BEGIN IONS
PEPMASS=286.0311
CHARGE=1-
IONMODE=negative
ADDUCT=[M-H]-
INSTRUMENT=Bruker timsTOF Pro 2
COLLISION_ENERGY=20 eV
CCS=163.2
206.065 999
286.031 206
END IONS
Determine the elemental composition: C12H14ClNO3S
Deduced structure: CC1CCCN(C(=O)c2ccc(Cl)s2)C1C(=O)O
